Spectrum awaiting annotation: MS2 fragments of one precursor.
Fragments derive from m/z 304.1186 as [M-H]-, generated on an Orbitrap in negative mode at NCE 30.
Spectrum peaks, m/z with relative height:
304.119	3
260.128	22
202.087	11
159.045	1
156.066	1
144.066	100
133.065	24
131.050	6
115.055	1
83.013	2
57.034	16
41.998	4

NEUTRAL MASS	305.1263
PRECURSOR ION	C16H18NO5-
FRAGMENTS	260.128 C15H18NO3-; 202.087 C12H12NO2-; 144.066 C6H10NO3-; 133.065 C9H9O-; 57.034 C3H5O-
NEUTRAL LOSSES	CO2 (carbon dioxide) to 260.128
DIAGNOSTIC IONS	41.998 = cyanate
FORMULA	C16H19NO5
RDBE	8
GROUPS	carboxylic acid, amide, benzene ring, morpholine
SMILES	O=C(O)CC1COCCN1C(=O)C1OCCc2ccccc21
